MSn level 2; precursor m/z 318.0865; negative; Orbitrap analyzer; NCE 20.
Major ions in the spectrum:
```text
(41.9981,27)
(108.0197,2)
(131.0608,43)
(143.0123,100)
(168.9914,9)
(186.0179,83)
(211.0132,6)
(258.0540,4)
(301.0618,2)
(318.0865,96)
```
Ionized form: [M-H]-
Chemical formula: C13H14ClN7O
Give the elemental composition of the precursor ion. C13H13ClN7O-
Do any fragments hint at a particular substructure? 41.9981 = cyanate
Q: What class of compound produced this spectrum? Pyrazines
Structural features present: amide; guanidine; benzene ring; aryl chloride
Top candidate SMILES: NC(=NCc1ccccc1)NC(=O)c1nc(Cl)c(N)nc1N
Q: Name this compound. Benzamil
